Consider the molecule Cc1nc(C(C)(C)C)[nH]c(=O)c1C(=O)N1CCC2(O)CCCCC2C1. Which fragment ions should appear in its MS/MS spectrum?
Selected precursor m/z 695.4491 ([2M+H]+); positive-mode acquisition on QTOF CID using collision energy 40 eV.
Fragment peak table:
89.0609 / 0.099 | 133.0849 / 0.028 | 193.0999 / 0.041 | 210.1246 / 0.223 (C10H16N3O2+) | 222.1255 / 0.330 (C11H16N3O2+) | 330.2179 / 1.000 (C19H28N3O2+) | 348.2290 / 0.480 (C19H30N3O3+)
